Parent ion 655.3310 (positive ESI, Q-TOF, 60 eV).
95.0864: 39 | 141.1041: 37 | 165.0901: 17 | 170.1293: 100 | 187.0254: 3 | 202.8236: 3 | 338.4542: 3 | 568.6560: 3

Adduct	[2M+H]+
Neutral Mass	327.1617
Formula	C15H25N3O3S
Precursor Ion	C30H51N6O6S2+
Fragments	170.1293 C8H16N3O+; 141.1041 C7H13N2O+; 95.0864 C7H11+
Smiles	O=C1NCCN1C1CCCN(S(=O)(=O)C2CC3CCCC32)C1
